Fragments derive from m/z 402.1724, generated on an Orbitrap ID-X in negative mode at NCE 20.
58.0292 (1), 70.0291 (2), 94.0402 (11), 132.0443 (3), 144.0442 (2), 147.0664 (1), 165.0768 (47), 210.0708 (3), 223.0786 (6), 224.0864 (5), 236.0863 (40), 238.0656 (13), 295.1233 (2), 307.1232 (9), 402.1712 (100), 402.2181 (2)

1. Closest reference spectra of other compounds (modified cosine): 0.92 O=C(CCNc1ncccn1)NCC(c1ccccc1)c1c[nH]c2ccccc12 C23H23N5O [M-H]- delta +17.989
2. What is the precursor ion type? [M-H]-
3. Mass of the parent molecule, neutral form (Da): 403.1808
4. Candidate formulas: C26H21N5 (0.0 ppm), C13H28F3N7S2 (-0.7 ppm), C15H32ClFN3O4P (-1.5 ppm), C23H22FN5O (-2.9 ppm), C25H25NO4 (+3.3 ppm); 46 CHNOPSFCl formulas within 5 ppm
5. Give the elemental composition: C23H22FN5O
6. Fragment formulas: 236.0863 C16H11FN-; 165.0768 C7H9N4O-; 94.0402 C4H4N3-
7. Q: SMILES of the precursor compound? Fc1ccc(C(CNC(=O)CCNc2ncccn2)c2c[nH]c3ccccc23)cc1
